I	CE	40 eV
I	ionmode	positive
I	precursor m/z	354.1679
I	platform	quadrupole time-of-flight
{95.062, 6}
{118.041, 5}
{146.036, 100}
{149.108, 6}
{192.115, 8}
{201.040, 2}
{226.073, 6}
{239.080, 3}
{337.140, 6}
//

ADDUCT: [M+H]+
FORMULA: C17H19N7O2
NAME: 7-[2-(1-methyl-1H-pyrazol-4-yl)piperidine-1-carbonyl]pyrazolo[1,5-a]pyrimidine-3-carboxamide
SMILES: Cn1cc(C2CCCCN2C(=O)c2ccnc3c(C(N)=O)cnn23)cn1
